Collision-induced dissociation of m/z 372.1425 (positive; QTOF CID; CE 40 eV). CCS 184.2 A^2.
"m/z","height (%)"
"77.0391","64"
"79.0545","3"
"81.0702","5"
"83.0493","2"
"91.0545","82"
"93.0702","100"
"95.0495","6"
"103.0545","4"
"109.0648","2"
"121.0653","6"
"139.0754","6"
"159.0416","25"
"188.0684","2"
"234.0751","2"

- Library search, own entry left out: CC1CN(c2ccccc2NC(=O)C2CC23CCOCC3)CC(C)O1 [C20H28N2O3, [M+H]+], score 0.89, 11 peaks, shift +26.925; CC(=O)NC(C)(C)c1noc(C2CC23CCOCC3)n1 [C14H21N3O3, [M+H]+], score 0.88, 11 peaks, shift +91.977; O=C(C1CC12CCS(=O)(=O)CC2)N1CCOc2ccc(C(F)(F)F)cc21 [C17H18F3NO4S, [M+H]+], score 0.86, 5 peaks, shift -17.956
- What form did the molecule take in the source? [M+H]+
- Give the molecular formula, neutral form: C18H20F3NO4
- Does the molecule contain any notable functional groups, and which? carboxylic acid; amide; benzene ring; trifluoromethyl
- Proposed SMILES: O=C(O)CN(Cc1ccc(C(F)(F)F)cc1)C(=O)C1CC12CCOCC2
